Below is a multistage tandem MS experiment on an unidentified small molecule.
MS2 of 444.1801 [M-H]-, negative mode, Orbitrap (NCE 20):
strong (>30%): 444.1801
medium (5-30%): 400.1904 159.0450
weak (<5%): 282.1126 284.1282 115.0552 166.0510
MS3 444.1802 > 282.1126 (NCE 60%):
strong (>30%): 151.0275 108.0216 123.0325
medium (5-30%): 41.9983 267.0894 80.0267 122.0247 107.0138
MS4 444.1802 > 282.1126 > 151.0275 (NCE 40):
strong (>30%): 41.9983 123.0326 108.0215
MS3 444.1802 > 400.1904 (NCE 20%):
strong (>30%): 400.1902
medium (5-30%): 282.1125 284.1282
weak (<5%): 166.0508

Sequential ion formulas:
C27H26NO5- -(C10H10O2)-> C17H16NO3-
C27H26NO5- -(CO2)-> C26H26NO3-
Question: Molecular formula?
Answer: C27H27NO5
Question: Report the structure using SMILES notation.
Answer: COc1ccc(C(=O)NC2(C(=O)O)Cc3ccccc3C2)cc1OCCc1cccc(C)c1
